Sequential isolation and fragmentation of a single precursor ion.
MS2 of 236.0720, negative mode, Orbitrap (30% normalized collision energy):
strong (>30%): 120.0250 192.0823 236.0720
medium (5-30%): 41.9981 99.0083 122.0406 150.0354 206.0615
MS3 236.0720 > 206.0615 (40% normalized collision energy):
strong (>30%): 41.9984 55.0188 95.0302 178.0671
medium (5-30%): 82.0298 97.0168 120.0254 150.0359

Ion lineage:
C12H11FNO3- -(CH2O)-> C11H9FNO2-
State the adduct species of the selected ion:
[M-H]-
Give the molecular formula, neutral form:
C12H12FNO3
Translate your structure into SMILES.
c1(F)ccccc1CN1CC(C(=O)O)CC1=O
